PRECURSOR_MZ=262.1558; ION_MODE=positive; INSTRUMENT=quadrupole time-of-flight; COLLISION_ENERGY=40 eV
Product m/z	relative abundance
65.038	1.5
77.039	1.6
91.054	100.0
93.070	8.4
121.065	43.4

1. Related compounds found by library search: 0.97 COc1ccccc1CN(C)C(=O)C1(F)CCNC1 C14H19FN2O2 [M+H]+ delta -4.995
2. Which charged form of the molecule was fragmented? [M+H]+
3. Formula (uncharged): C14H19N3O2
4. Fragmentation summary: 121.065 C8H9O+; 93.070 C7H9+; 91.054 C7H7+
5. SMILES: c1(OC)ccccc1CN(C)C(C)c1nc(C)no1
